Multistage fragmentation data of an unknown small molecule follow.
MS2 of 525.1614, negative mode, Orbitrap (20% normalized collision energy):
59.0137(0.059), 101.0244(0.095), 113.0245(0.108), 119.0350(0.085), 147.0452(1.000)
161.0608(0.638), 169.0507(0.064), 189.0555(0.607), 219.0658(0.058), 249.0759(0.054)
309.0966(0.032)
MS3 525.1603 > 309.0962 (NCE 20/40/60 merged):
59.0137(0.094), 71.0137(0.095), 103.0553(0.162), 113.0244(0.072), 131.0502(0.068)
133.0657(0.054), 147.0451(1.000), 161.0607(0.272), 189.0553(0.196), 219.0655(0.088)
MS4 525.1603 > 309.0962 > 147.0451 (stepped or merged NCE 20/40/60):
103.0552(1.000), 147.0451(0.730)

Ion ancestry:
C24H29O13- -(C9H12O6)-> C15H17O7- -(C6H10O5)-> C9H7O2-
{"adduct": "[M+HCOO]-", "formula": "C23H28O11", "class": "Fatty Acyls / Fatty acyl glycosides", "smiles": "COC(=O)C1=CC(O)C(O)C(OC2OC(COC(=O)C=Cc3ccccc3)C(O)C(O)C2O)C1"}
